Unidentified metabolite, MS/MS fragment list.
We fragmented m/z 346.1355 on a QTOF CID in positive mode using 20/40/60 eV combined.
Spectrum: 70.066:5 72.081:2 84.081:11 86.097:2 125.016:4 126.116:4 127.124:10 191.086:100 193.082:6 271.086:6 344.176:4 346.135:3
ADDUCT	[M+H]+
NEUTRAL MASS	345.1278
PRECURSOR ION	C15H25ClN3O2S+
FORMULA	C15H24ClN3O2S
SMILES	CCN1CCCN(S(=O)(=O)N(C)Cc2ccc(Cl)cc2)CC1
